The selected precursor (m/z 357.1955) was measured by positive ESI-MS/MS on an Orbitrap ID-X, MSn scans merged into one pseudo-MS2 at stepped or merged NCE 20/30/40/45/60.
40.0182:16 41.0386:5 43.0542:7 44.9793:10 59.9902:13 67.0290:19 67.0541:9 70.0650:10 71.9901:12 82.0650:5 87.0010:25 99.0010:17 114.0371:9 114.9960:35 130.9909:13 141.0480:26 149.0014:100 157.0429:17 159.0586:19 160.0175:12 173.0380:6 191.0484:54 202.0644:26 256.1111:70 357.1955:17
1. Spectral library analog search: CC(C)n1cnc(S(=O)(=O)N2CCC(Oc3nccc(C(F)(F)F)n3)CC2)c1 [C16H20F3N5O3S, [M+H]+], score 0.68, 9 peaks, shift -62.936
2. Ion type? [M+H]+
3. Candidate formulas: C16H28N4O3S (0.0 ppm), C24H24N2O (-1.8 ppm), C13H29FN4O4S (-3.2 ppm), C15H32O7S (+3.8 ppm), C18H29ClN2O3 (+4.4 ppm); 24 CHNOPSFCl formulas within 5 ppm
4. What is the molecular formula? C16H28N4O3S
5. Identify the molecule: N-(BUTAN-2-YL)-1-{[1-(PROPAN-2-YL)-1H-IMIDAZOL-4-YL]SULFONYL}PIPERIDINE-4-CARBOXAMIDE
6. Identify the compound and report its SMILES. c1c(S(=O)(=O)N2CCC(C(=O)NC(C)CC)CC2)ncn1C(C)C
